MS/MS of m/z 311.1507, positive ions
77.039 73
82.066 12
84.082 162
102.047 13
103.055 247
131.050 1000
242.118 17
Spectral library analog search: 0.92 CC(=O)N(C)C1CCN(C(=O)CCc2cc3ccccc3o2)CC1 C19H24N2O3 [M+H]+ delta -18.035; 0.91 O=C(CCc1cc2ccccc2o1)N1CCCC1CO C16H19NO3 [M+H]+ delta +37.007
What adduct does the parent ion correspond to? [M+H]+
Calculate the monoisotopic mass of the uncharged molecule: 310.1430
Formulas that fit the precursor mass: C8H20FN8O2P (+1.1 ppm), C17H18N4O2 (+1.4 ppm), C13H26O6S (-5.1 ppm), C16H22O6 (+5.8 ppm), C10H23N4O5P (+9.1 ppm); 31 CHNOPSFCl formulas within 10 ppm
Molecular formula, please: C17H18N4O2
Annotated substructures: amide; benzene ring; pyrrolidine; furan
Top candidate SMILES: O=C(Cc1coc2ccccc12)N1CCCC1Cn1cncn1
MS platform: Bruker timsTOF Pro 2
Which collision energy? 60 eV
CCS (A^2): 161.6
